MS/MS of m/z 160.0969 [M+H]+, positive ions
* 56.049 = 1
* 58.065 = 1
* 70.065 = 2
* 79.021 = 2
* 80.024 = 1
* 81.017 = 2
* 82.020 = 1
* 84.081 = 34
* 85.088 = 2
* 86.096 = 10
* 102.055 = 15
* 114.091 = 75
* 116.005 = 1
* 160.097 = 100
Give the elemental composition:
C7H13NO3
Note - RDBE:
2
What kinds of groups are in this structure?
carboxylic acid; tertiary amine; morpholine
Structure, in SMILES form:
CC1CN(C)CC(C(=O)O)O1
Which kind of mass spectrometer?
Orbitrap ID-X
Which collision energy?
20% (normalized)
